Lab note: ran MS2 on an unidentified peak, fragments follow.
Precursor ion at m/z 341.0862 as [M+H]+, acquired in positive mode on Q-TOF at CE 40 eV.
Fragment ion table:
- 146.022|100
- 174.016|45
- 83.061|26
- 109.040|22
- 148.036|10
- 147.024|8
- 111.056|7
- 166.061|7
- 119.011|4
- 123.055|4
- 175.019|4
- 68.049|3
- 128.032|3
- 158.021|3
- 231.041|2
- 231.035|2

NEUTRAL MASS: 340.0783
PRECURSOR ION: C14H12F3N4O3+
FRAGMENTS: 174.016 C7H3F3NO+; 166.061 C7H8N3O2+; 148.036 C6H5F3N+; 146.022 C6H3F3N+; 123.055 C6H7N2O+; 111.056 C5H7N2O+; 109.040 C5H5N2O+; 83.061 C4H7N2+
FORMULA: C14H11F3N4O3
RDBE: 10
GROUPS: amide, benzene ring, aryl fluoride
SMILES: O=C(NCc1nc(C2CC2)no1)C(=O)Nc1ccc(F)c(F)c1F
